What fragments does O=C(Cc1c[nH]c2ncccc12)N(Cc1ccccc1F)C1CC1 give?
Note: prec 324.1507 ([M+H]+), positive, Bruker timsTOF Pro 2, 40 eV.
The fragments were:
#Mass	relative abundance
104.0502	0.02
109.0456	0.17
131.0613	1.00
132.0689	0.85
145.0777	0.03
159.0561	0.42
324.1515	0.21
CCS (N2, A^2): 178.9
